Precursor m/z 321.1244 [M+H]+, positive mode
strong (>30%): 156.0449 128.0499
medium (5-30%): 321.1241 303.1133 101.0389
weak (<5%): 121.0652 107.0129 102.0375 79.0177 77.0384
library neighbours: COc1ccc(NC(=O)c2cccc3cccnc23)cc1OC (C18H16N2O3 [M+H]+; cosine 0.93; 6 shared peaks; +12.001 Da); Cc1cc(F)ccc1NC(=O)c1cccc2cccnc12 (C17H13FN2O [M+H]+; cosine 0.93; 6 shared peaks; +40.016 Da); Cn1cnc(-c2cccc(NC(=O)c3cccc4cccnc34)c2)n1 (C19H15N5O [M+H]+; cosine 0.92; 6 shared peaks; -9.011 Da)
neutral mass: 320.1161
candidate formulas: C10H18FN6O3P (+2.9 ppm), C19H16N2O3 (+3.2 ppm), C17H18F2N2S (+3.9 ppm), C12H21FN4OS2 (+9.5 ppm); 58 CHNOPSFCl formulas within 10 ppm
formula: C19H16N2O3
precursor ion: C19H17N2O3+
neutral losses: H2O (water) to 303.1133
name: N-(3,4-dihydro-2H-1,5-benzodioxepin-7-yl)quinoline-8-carboxamide
smiles: c1ccc(C(=O)Nc2ccc3c(c2)OCCCO3)c2ncccc12
instrument: Bruker timsTOF Pro 2
collision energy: stepped 20/40/60 eV
ccs: 178.9
